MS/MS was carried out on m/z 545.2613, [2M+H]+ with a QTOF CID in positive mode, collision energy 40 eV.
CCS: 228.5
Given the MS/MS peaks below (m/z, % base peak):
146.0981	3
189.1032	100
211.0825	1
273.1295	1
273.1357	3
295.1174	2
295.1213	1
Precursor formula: C28H33N8O4+
What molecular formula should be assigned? C14H16N4O2
RDBE: 9
What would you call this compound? 7-{[1-(3-methyl-1,2,4-oxadiazol-5-yl)ethyl]amino}-1,2,3,4-tetrahydroisoquinolin-1-one
Structure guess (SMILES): Cc1noc(C(C)Nc2ccc3c(c2)C(=O)NCC3)n1
